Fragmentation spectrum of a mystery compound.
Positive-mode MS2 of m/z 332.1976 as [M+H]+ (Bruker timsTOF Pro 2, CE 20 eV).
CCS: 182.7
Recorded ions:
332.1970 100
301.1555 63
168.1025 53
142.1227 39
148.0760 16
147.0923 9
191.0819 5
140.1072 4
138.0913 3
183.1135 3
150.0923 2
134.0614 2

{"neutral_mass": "331.1896", "precursor_ion": "C18H26N3O3+", "fragments": "301.1555 C17H21N2O3+, 168.1025 C9H14NO2+, 148.0760 C9H10NO+, 147.0923 C9H11N2+, 142.1227 C8H16NO+", "neutral_losses": "CH5N (methylamine) to 301.1555", "formula": "C18H25N3O3", "rdbe": "8", "groups": "amide; urea; benzene ring; pyrrolidine", "smiles": "CNC(=O)c1ccc(CNC(=O)N2CCC3(CCCOC3)C2)cc1"}
